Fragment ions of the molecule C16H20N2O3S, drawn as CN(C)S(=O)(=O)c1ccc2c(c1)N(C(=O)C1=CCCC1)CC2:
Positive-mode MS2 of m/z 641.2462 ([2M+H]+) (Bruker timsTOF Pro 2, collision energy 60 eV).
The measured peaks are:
- high, over 30%: 212.1076 [C14H14NO+]
- mid, 5 to 30%: 95.0498 [C6H7O+] 184.0769 [C12H10NO+] 278.0847 [C14H16NO3S+]
- low, up to 5%: 195.1061
